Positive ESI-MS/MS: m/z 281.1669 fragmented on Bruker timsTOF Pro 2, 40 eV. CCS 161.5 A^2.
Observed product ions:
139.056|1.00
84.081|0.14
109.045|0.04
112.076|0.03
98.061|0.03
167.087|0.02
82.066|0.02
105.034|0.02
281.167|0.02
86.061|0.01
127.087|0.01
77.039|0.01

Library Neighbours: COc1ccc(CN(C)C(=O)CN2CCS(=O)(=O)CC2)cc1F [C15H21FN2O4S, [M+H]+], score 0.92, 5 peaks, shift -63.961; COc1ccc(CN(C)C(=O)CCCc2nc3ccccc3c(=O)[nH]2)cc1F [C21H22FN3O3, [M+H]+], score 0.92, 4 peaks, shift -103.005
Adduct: [M+H]+
Formula: C15H21FN2O2
Precursor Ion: C15H22FN2O2+
Fragments: 139.056 C8H8FO+; 109.045 C7H6F+; 84.081 C5H10N+
Diagnostic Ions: 109.045 = fluorobenzyl
Name: 1-[3-(3-fluoro-4-methoxyphenyl)propyl]pyrrolidine-3-carboxamide
Smiles: COc1ccc(CCCN2CCC(C(N)=O)C2)cc1F
